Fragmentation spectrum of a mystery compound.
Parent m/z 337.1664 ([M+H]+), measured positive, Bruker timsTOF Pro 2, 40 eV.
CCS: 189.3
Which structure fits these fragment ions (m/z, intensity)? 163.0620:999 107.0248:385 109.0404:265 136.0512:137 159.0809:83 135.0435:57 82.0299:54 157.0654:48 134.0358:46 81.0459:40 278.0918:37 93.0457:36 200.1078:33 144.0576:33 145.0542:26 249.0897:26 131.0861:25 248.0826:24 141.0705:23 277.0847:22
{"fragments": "163.0620 C7H7N4O+, 159.0809 C11H11O+, 157.0654 C11H9O+, 136.0512 C6H6N3O+, 134.0358 C6H4N3O+", "formula": "C19H20N4O2", "groups": "aniline nitrogen; benzene ring; pyrimidine", "smiles": "CCOc1ccc(C2=CCN(c3ncnc4onc(C)c34)CC2)cc1"}
